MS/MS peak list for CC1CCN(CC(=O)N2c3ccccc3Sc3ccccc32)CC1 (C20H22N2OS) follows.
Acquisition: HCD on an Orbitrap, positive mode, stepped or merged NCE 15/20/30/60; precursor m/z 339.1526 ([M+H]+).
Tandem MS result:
[44.0493, 12] (C2H6N+)|[69.0695, 8] (C5H9+)|[70.0648, 25] (C4H8N+)|[112.1116, 100] (C7H14N+)|[339.1525, 91] (C20H23N2OS+)
